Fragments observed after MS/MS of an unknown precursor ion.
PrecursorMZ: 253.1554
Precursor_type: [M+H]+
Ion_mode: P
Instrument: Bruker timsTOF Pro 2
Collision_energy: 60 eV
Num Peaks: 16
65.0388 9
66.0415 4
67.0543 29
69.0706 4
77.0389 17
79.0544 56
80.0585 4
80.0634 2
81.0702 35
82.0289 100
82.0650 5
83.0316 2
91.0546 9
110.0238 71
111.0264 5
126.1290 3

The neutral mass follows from [M+H]+ as 253.1554 - 1.0073 = 252.1481 Da.
Within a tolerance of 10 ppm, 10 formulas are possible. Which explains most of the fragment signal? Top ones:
C13H20N2O3 +2.9 ppm, 96%
C11H22F2N2S +3.8 ppm, 23%
C11H17FN6 -6.9 ppm, 76%
C13H20N2O3 accounts for m/z 110.0238 as C5H4NO2+, something the runner-up C11H17FN6 cannot do.
Note: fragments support C13H20N2O3 best. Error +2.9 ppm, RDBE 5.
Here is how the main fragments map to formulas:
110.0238 C5H4NO2+, loss of C8H17NO
91.0546 C7H7+, loss of C6H14N2O3
82.0650 C5H8N+, loss of C8H13NO3
82.0289 C4H4NO+, loss of C9H17NO2
81.0702 C6H9+, loss of C7H12N2O3
79.0544 C6H7+, loss of C7H14N2O3
77.0389 C6H5+, loss of C7H16N2O3
67.0543 C5H7+, loss of C8H14N2O3
65.0388 C5H5+, loss of C8H16N2O3
Cleavage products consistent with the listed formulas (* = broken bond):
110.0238 *C(=O)Cc1ccon1
82.0289 *Cc1ccon1
The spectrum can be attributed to 2-(1,2-oxazol-3-yl)-N-{[(2R,3R)-2-(propan-2-yl)oxolan-3-yl]methyl}acetamide, C13H20N2O3, CC(C)C1OCCC1CNC(=O)Cc1ccon1.
